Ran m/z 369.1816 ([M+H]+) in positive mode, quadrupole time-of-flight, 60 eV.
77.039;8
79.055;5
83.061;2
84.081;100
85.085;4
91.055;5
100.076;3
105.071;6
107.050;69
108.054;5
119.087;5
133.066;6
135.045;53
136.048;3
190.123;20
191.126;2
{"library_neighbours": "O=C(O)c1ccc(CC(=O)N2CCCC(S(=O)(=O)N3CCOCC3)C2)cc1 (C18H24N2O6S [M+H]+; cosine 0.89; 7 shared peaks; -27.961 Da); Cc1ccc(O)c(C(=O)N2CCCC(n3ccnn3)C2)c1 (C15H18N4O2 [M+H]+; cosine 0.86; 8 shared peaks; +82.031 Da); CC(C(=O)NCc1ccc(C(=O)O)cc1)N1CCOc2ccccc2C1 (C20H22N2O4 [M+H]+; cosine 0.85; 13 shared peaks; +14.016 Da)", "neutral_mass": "368.1736", "formula": "C21H24N2O4", "fragments": "190.123 C12H16NO+; 135.045 C8H7O2+; 133.066 C9H9O+; 107.050 C7H7O+; 105.071 C8H9+; 84.081 C5H10N+; 79.055 C6H7+; 77.039 C6H5+", "smiles": "CC1CN(C(C)C(=O)NCc2ccc(C(=O)O)cc2)Cc2ccccc2O1", "name": "4-{[2-(2-methyl-2,3,4,5-tetrahydro-1,4-benzoxazepin-4-yl)propanamido]methyl}benzoic acid"}
